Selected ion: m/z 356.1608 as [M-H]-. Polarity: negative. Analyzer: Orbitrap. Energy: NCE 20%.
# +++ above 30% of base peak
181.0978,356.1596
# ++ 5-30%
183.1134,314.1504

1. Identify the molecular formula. C19H23N3O4
2. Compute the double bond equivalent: 10
3. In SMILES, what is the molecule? O=C(C)N1c2ccccc2C2(O)CC3C(=O)NC(CC(C)C)C(=O)N3C12
4. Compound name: Protubonine A
